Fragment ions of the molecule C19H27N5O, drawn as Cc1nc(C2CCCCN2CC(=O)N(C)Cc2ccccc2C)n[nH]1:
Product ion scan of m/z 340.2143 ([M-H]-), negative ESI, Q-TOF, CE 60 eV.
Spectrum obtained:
- major (> 30 %): 108.056 [C5H6N3-]	95.048 [C6H7O-]	121.064
- moderate (5–30 %): 177.112 [C9H13N4-]	134.072 [C7H8N3-]	148.088	165.117	82.040 [C3H4N3-]	92.050 [C6H6N-]	136.086 [C7H10N3-]	146.071 [C8H8N3-]	106.042	150.104
- minor (≤ 5 %): 160.077	179.127 [C9H15N4-]
